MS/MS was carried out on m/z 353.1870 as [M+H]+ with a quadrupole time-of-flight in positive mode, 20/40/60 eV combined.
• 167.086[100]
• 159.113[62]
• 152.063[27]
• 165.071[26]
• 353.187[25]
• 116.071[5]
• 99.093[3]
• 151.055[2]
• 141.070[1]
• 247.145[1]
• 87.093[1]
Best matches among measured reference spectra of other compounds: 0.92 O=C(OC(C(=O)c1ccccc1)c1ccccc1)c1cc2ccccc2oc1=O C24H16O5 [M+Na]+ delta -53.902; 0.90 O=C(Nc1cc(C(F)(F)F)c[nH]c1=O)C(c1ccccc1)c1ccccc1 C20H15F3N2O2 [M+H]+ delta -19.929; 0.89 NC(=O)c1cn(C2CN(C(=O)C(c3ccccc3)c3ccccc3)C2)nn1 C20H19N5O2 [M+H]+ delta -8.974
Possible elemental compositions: C11H25FN8O2S (-2.3 ppm), C21H24N2O3 (+2.9 ppm), C12H29N6O2PS (-3.7 ppm), C21H24F4 (-4.8 ppm), C18H28N2O3S (-6.6 ppm); 48 CHNOPSFCl formulas within 10 ppm
Neutral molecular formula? C21H24N2O3
Calculated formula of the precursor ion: C21H25N2O3+
Assign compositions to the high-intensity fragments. 167.086 C13H11+, 165.071 C13H9+, 159.113 C7H15N2O2+, 116.071 C5H10NO2+, 99.093 C5H11N2+
Tentative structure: COCC(=O)N1CCN(C(=O)C(c2ccccc2)c2ccccc2)CC1
